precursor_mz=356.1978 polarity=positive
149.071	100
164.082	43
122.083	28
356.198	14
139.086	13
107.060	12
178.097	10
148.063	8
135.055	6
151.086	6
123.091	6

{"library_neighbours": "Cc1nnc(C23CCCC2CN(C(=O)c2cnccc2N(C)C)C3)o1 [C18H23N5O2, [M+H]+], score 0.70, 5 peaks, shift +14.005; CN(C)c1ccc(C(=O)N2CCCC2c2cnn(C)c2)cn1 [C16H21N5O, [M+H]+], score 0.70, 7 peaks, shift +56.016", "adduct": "[M+H]+", "formula": "C20H25N3O3", "fragments": "164.082 C8H10N3O+, 149.071 C8H9N2O+, 122.083 C7H10N2+", "smiles": "COCC1(CNC(=O)c2cnccc2N(C)C)OCCc2ccccc21", "instrument": "Orbitrap ID-X", "collision_energy": "45% (normalized)"}
